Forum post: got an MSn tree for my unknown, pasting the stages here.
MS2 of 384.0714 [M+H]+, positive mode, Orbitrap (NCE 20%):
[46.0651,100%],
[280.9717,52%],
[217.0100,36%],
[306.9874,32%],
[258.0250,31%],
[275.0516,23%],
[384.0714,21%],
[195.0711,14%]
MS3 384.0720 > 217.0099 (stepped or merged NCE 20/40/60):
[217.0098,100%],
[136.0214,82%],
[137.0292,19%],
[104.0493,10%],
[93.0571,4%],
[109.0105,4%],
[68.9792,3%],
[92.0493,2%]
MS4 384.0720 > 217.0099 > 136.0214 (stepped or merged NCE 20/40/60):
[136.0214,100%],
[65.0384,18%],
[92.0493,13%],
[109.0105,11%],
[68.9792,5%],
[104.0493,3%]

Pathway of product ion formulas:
C12H22N3O5S3+ -(C5H13NO3S)-> C7H9N2O2S2+ -(H3NO2S)-> C7H6NS+
1. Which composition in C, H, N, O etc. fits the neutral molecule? C12H21N3O5S3
2. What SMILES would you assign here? CCNC1CN(CCCOC)S(=O)(=O)c2sc(S(N)(=O)=O)cc21
3. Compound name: Brinzolamide
